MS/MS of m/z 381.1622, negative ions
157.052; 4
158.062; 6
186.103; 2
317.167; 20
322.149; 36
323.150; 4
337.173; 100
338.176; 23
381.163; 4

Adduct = [M-H]-
Formula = C22H23FN2O3
Fragments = 337.173 C21H22FN2O-, 157.052 C10H7NO-
Smiles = COc1ccc2[nH]cc(C3CCN(C(C(=O)O)c4ccc(F)cc4)CC3)c2c1
Name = 2-(4-fluorophenyl)-2-[4-(5-methoxy-1H-indol-3-yl)piperidin-1-yl]acetic acid
Instrument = Bruker timsTOF Pro 2
Collision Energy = stepped 20/40/60 eV
Ccs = 194.0
